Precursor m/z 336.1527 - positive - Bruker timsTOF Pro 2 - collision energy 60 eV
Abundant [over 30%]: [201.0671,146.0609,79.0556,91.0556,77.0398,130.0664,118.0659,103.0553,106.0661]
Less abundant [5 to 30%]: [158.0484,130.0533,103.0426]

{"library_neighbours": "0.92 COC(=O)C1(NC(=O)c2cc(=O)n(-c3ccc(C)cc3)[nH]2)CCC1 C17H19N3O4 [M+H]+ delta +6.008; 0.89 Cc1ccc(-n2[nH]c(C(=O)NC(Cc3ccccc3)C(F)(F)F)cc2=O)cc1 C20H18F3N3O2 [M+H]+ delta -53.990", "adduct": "[M+H]+", "formula": "C17H19F2N3O2", "precursor_ion": "C17H20F2N3O2+", "fragments": "201.0671 C11H9N2O2+, 130.0664 C6H9FNO+, 103.0426 C4H6FNO+", "name": "5-[2-(difluoromethyl)piperidine-1-carbonyl]-2-(4-methylphenyl)-2,3-dihydro-1H-pyrazol-3-one", "smiles": "Cc1ccc(-n2[nH]c(C(=O)N3CCCCC3C(F)F)cc2=O)cc1"}
